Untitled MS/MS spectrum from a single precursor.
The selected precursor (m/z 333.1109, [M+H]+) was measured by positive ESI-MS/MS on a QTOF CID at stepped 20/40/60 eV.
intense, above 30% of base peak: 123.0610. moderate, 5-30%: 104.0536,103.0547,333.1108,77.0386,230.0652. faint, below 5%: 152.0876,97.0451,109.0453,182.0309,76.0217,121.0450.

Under [M+H]+, neutral M equals 333.1109 - 1.0073 = 332.1036 Da.
Elemental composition C14H21FN2O2S2 (+2.3 ppm, RDBE 5), picked from 78 formulas within 10 ppm.
Fragment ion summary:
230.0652 C10H13FNO2S+, loss of C4H9NS
123.0610 C8H8F+, loss of C6H14N2O2S2
104.0536 C4H10NS+, loss of C10H12FNO2S
103.0547 C8H7+, loss of C6H15FN2O2S2
77.0386 C6H5+, loss of C8H17FN2O2S2; phenyl
Annotated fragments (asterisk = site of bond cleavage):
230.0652 *S(=O)(=O)CCNCc1cc(F)ccc1C
123.0610 *Cc1cc(F)ccc1C
104.0536 *N1CCSCC1
103.0547 *Cc1cc(*)ccc1C
The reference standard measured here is [(5-fluoro-2-methylphenyl)methyl][2-(thiomorpholine-4-sulfonyl)ethyl]amine, C14H21FN2O2S2, O=S(=O)(CCNCc1cc(F)ccc1C)N1CCSCC1.
